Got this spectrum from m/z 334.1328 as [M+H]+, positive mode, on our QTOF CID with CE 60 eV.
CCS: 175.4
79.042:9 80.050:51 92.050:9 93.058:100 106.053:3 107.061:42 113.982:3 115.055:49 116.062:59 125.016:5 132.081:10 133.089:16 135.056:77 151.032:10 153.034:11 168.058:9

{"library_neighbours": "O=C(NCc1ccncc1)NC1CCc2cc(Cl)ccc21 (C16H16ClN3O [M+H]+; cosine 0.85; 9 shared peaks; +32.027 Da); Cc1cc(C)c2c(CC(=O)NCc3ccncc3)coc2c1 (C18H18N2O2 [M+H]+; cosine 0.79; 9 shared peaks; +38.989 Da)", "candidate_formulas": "C15H16F5N3 (-2.7 ppm), C14H23NO6S (+2.7 ppm), C17H20ClN3O2 (+3.4 ppm), C11H21F2NO8 (+6.0 ppm), C10H17ClFN9O (+8.0 ppm); 55 CHNOPSFCl formulas within 10 ppm", "formula": "C17H20ClN3O2", "smiles": "COC(c1ccc(Cl)cc1)C(C)NC(=O)NCc1ccncc1"}
